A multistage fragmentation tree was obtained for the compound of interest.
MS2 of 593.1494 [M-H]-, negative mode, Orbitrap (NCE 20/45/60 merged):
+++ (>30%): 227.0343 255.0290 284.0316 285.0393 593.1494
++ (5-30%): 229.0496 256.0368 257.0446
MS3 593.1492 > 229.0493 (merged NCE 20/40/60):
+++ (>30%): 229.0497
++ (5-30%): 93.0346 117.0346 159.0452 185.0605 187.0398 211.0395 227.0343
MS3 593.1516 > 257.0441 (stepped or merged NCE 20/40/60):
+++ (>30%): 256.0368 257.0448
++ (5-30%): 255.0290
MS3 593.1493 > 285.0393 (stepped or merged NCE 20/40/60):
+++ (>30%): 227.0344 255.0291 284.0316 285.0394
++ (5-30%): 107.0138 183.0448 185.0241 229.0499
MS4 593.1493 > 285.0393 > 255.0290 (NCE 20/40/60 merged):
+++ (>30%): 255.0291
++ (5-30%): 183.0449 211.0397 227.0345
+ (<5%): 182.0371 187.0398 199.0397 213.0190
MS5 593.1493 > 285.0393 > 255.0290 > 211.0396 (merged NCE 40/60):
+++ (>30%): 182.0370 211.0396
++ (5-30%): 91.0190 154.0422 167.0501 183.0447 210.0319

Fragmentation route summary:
C27H29O15- -(C13H20O10)-> C14H9O5-
C27H29O15- -(C12H20O9)-> C15H9O6- -(CH2O)-> C14H7O5- -(CO2)-> C13H7O3-
FORMULA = C27H30O15
CLASS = Flavonoid glycosides
NP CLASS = Shikimates and Phenylpropanoids; Flavonoids; Flavonols
SMILES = CC1OC(OCC2OC(Oc3c(-c4ccc(O)cc4)oc4cc(O)cc(O)c4c3=O)C(O)C(O)C2O)C(O)C(O)C1O
NAME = Nicotiflorin
